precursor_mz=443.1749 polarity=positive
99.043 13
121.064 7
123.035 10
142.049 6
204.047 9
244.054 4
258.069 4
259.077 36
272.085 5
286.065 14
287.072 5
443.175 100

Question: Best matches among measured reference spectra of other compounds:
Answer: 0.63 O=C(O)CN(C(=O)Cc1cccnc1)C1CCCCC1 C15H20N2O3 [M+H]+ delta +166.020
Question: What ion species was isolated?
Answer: [M+H]+
Question: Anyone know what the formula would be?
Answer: C22H26N4O4S
Question: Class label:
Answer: Azoles
Question: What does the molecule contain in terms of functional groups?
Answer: amide, methoxy, benzene ring, piperidine, thiophene, imidazole
Question: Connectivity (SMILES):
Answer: O1CCOC12CCN(C(=O)c1cc3nc(N(C)C)n(-c4ccc(OC)cc4)c3s1)CC2
Question: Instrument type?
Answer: Orbitrap ID-X
Question: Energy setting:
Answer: merged NCE 20/60
